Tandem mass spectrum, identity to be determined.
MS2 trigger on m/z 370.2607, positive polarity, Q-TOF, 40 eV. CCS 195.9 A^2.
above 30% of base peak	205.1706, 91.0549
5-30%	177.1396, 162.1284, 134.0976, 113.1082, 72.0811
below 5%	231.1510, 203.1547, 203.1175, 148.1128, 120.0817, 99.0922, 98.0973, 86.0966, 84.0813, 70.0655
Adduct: [M+H]+
Formula: C21H31N5O
Groups: tertiary amine; urea; benzene ring; pyrazole
Smiles: C(C(C)C)n1cc(NC(=O)N2CCCN(Cc3ccccc3)CC2C)cn1
